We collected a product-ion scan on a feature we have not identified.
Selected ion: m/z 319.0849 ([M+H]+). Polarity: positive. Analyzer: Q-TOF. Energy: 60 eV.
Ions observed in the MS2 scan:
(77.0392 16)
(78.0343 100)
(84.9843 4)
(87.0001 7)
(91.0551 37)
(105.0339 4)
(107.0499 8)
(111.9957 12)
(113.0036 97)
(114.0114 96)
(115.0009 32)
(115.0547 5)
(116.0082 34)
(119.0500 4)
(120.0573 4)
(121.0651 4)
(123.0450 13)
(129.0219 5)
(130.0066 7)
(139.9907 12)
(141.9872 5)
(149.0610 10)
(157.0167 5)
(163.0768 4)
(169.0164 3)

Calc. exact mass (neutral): 318.0771
Give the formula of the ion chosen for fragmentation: C16H16ClN2O3+
Which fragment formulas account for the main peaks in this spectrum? 149.0610 C9H9O2+, 139.9907 C6H3ClNO+, 123.0450 C7H7O2+, 114.0114 C5H5ClN+, 111.9957 C5H3ClN+, 91.0551 C7H7+, 78.0343 C5H4N+, 77.0392 C6H5+
Formula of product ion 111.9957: C5H3ClN+
Which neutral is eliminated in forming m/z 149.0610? C7H7ClN2O
Informative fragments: 107.0499 = hydroxybenzyl; 91.0551 = benzyl/tropylium; 77.0392 = phenyl
What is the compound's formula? C16H15ClN2O3
Ring/double-bond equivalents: 10
Moieties: amide, benzene ring, pyridine, aryl chloride
Resolved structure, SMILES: O=C(NCCc1ccc2c(c1)OCCO2)c1ccncc1Cl
Assigned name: 3-chloro-N-[2-(2,3-dihydro-1,4-benzodioxin-6-yl)ethyl]pyridine-4-carboxamide
